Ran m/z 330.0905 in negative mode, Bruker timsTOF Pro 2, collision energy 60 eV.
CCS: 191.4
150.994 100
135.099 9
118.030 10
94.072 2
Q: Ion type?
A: [M-H]-
Q: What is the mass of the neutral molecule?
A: 331.0975
Q: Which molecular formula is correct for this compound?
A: C18H18ClNO3
Q: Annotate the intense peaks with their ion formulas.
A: 150.994 C8H4ClO-, 118.030 C7H4NO-
Q: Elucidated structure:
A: CC(Cc1ccc(NC(=O)Cc2ccc(Cl)cc2)cc1)C(=O)O
